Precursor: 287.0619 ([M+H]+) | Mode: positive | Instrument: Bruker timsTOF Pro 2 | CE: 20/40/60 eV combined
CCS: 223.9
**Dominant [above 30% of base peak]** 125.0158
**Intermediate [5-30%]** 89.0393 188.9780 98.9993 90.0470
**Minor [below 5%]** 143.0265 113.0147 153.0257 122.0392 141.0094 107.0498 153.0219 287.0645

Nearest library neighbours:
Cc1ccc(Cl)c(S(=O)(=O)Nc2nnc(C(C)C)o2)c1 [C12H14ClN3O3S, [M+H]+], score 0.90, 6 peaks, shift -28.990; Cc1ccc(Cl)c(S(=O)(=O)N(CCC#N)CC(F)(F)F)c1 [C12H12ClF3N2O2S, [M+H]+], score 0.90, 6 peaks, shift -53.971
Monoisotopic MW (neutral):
286.0543
Suggest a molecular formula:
C12H15ClN2O2S
Assigned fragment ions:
188.9780 C7H6ClO2S+; 125.0158 C7H6Cl+; 113.0147 C6H6Cl+; 90.0470 C7H6+; 89.0393 C7H5+
Annotated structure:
CCC(CC#N)NS(=O)(=O)c1ccc(Cl)cc1C
